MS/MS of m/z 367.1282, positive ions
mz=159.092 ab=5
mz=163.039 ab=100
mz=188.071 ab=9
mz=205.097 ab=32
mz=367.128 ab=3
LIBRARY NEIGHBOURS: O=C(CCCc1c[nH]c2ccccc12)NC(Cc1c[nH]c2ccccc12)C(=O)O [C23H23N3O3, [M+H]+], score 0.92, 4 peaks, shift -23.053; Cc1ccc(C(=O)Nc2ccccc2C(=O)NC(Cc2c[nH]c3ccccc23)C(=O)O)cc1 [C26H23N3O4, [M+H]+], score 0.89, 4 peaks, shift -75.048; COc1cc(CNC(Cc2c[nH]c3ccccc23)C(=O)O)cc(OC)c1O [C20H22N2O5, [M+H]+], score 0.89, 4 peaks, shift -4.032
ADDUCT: [M+H]+
FORMULA: C20H18N2O5
PRECURSOR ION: C20H19N2O5+
CLASS: Organic acids and derivatives > Carboxylic acids and derivatives
GROUPS: carboxylic acid; amide; phenol; benzene ring; indole
SMILES: O=C(C=Cc1ccc(O)c(O)c1)NC(Cc1c[nH]c2ccccc12)C(=O)O
NAME: N-Caffeoyltryptophan
MAIN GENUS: Coffea
INSTRUMENT: Orbitrap ID-X
COLLISION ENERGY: NCE 15%
